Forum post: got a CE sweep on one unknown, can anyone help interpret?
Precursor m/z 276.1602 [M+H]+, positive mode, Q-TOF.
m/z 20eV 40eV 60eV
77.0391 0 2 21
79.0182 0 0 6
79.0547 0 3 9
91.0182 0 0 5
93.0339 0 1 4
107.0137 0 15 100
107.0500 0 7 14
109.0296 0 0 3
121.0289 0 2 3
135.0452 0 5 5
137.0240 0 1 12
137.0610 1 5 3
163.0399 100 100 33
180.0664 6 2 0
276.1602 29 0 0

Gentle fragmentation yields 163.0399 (C9H7O3+) as the main ion, while stronger fragmentation makes 107.0137 (C6H3O2+) the main ion.
- Identify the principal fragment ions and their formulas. 163.0399 C9H7O3+; 137.0240 C7H5O3+; 107.0500 C7H7O+; 107.0137 C6H3O2+; 77.0391 C6H5+
- Neutral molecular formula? C16H21NO3
- Structure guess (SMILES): CCCC1(CNC(=O)c2cccc3c2OCCO3)CC1
- Any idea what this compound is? N-[(1-propylcyclopropyl)methyl]-2,3-dihydro-1,4-benzodioxine-5-carboxamide
